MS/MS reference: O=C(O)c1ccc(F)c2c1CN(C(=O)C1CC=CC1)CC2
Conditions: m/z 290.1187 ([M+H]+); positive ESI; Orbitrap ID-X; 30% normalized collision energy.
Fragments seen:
67.054/185
95.049/21
178.066/999
222.056/80
290.119/37
